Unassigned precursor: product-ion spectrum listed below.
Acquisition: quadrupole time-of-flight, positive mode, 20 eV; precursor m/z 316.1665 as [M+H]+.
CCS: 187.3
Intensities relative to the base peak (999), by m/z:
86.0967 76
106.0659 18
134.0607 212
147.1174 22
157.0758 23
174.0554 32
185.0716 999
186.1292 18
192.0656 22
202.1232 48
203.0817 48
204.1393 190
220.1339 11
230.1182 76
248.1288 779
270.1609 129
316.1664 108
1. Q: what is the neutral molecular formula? C17H21N3O3
2. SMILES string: CCC(C)C(NC(=O)c1ccc(Cn2cccn2)cc1)C(=O)O
3. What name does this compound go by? (2S,3S)-3-methyl-2-({4-[(1H-pyrazol-1-yl)methyl]phenyl}formamido)pentanoic acid
